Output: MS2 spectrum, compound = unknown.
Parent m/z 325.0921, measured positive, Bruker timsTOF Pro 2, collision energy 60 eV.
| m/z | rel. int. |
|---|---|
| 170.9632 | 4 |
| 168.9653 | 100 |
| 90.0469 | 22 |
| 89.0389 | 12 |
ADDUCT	[M+H]+
NEUTRAL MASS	324.0837
PRECURSOR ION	C15H22BrN2O+
FRAGMENTS	168.9653 C7H6Br+, 90.0469 C7H6+, 89.0389 C7H5+
FORMULA	C15H21BrN2O
GROUPS	amide, primary amine, benzene ring, pyrrolidine, aryl bromide
NAME	1-(3-aminopyrrolidin-1-yl)-2-[(2-bromophenyl)methyl]butan-1-one
SMILES	CCC(Cc1ccccc1Br)C(=O)N1CCC(N)C1
